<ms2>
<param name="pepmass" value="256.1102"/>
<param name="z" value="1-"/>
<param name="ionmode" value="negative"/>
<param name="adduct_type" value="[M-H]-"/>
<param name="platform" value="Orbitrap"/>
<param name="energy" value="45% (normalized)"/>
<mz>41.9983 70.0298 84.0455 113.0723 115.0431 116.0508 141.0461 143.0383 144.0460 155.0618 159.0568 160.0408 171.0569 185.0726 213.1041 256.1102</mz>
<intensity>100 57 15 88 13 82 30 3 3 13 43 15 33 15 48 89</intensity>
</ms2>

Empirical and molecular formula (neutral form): C14H15N3O2. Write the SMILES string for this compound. NC(=O)C1CCN(C(=O)c2ccc3[nH]ccc3c2)C1.
